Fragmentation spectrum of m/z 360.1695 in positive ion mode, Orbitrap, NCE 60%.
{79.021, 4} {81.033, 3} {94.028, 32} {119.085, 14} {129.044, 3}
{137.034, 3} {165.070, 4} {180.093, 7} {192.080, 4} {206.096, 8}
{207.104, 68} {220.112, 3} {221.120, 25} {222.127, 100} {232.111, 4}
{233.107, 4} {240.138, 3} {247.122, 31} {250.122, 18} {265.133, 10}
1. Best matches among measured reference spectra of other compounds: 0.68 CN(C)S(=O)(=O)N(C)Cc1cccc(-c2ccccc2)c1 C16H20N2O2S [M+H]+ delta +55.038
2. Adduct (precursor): [M+H]+
3. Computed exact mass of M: 359.1634
4. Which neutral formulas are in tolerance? C15H26FN5S2 (+2.4 ppm), C22H21N3O2 (-3.2 ppm), C11H26FN5O5S (-4.6 ppm); 32 CHNOPSFCl formulas within 5 ppm
5. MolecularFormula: C22H21N3O2
6. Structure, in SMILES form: c12cc(C)c(C)cc1CN(c1cccc(C(=O)NN=Cc3ccco3)c1)C2
